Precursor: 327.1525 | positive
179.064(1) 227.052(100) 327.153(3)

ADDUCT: [M+H]+
FORMULA: C19H22N2OS
FRAGMENTS: 227.052 C14H11OS+
GROUPS: amide; tertiary amine; benzene ring; piperazine
SMILES: Cc1ccc(Sc2ccccc2C(=O)N2CCN(C)CC2)cc1
INSTRUMENT: Orbitrap ID-X
COLLISION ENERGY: NCE 30
